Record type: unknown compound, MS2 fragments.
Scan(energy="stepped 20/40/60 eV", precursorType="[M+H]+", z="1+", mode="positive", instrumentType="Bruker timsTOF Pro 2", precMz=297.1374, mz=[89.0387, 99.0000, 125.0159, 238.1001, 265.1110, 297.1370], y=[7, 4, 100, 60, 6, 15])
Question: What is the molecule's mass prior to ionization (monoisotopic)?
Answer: 296.1292
Question: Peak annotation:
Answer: 238.1001 C13H17ClNO+, 125.0159 C7H6Cl+, 89.0387 C7H5+
Question: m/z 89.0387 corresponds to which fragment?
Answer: C7H5+
Question: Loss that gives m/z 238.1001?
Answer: C2H5NO
Question: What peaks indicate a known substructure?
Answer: 125.0159 = chlorobenzyl
Question: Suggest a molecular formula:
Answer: C15H21ClN2O2
Question: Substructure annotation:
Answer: amide, methoxy, tertiary amine, benzene ring, pyrrolidine, aryl chloride
Question: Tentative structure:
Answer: CNC(=O)C1(COC)CCCN1Cc1ccc(Cl)cc1
